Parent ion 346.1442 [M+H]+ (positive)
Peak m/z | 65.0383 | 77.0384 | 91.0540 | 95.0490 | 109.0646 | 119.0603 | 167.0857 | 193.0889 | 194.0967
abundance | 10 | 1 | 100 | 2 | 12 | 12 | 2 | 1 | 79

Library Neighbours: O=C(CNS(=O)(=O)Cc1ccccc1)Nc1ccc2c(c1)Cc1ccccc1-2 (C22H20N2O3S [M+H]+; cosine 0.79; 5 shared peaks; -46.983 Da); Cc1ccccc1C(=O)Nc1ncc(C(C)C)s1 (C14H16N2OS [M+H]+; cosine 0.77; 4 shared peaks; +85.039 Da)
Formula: C22H19NO3
Fragments: 194.0967 C14H12N+, 109.0646 C7H9O+, 91.0540 C7H7+, 65.0383 C5H5+
Rdbe: 14
Groups: ester; methoxy; benzene ring
Smiles: COC(=O)c1ccccc1OC(=Nc1ccc(C)cc1)c1ccccc1
Instrument: Orbitrap ID-X
Collision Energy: 60% (normalized)
